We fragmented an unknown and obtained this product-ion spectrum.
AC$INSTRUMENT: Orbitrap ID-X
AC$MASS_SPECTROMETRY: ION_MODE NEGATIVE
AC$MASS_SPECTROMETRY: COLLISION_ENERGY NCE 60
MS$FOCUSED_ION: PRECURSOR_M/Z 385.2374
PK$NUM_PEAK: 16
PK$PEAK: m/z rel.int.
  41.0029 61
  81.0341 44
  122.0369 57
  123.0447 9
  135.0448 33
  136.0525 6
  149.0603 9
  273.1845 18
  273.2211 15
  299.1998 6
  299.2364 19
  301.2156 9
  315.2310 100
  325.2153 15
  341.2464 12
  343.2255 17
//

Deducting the [M-H]- adduct from the precursor gives 385.2374 + 1.0073 = 386.2447 Da.
Only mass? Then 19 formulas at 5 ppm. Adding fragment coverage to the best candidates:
C18H35N4O3P 0.0 ppm, 100%
C17H31FN6O3 +1.3 ppm, 100%
C24H34O4 -2.7 ppm, 100%
C20H30N6O2 +4.3 ppm, 97%
Tie-break: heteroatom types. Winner C24H34O4 (-2.7 ppm, RDBE 8); runner-up C18H35N4O3P needs more element kinds.
Interpreting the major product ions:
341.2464 C23H33O2-, loss of CO2
149.0603 C9H9O2-, loss of C15H24O2
136.0525 C8H8O2-, loss of C16H25O2
135.0448 C8H7O2-, loss of C16H26O2
123.0447 C7H7O2-, loss of C17H26O2
122.0369 C7H6O2-, loss of C17H27O2
81.0341 C5H5O-, loss of C19H28O3
Likely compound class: Benzenoids > Phenols > Benzenediols
Identified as C(CCCCCCc1cc(O)cc(O)c1)CCCCCc1cc(O)cc(O)c1 (molecular formula C24H34O4).
